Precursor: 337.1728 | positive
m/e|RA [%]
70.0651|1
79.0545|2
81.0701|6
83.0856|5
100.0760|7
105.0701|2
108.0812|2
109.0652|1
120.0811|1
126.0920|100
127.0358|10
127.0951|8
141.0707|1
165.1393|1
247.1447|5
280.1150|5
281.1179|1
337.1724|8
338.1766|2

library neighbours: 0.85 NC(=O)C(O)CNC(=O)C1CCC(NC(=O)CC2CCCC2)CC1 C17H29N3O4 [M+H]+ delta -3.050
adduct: [M+H]+
candidate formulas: C18H22F2N2O2 (+1.8 ppm), C12H24F4N2O4 (-5.0 ppm), C21H21FN2O (+5.2 ppm), C13H22F6N2O (+5.6 ppm), C17H30Cl2O2 (+9.6 ppm); 40 CHNOPSFCl formulas within 10 ppm
formula: C18H22F2N2O2
smiles: O=C(Cc1cc(F)ccc1F)NC1CCCC(C(=O)NC2CC2)C1
instrument: Bruker timsTOF Pro 2
collision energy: stepped 20/40/60 eV
ccs: 178.7
